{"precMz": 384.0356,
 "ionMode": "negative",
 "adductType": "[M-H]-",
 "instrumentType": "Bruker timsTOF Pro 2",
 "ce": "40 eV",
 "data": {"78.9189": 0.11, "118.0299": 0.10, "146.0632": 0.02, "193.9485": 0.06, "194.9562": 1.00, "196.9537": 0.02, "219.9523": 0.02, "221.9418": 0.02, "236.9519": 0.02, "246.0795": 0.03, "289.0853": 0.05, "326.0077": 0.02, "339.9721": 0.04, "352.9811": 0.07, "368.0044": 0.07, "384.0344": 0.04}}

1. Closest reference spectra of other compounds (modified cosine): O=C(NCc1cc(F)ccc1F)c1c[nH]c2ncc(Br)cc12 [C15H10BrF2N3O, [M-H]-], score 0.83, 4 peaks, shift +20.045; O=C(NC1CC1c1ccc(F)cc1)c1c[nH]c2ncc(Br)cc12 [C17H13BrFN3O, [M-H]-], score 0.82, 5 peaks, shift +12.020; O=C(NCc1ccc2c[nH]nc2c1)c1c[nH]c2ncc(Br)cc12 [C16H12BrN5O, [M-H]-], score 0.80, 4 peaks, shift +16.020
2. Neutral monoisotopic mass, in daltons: 385.0426
3. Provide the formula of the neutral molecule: C18H16BrN3O2
4. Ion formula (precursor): C18H15BrN3O2-
5. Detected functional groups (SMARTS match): amide, methoxy, benzene ring, pyridine, aryl bromide
6. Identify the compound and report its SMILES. COc1ccc(C2(NC(=O)c3c[nH]c4ncc(Br)cc34)CC2)cc1
